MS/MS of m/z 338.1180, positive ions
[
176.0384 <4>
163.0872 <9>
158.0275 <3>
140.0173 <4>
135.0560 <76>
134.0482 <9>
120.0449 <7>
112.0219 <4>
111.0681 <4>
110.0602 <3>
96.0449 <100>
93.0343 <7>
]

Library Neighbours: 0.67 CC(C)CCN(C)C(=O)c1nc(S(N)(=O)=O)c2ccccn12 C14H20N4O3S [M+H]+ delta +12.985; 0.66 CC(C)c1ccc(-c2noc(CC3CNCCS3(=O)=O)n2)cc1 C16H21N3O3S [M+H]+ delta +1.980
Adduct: [M+H]+
Formula: C15H19N3O4S
Name: 2-{[3-(2-ethoxyphenyl)-1,2,4-oxadiazol-5-yl]methyl}-1lambda6-thiomorpholine-1,1-dione
Smiles: CCOc1ccccc1-c1noc(CC2CNCCS2(=O)=O)n1
Instrument: Bruker timsTOF Pro 2
Collision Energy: 40 eV
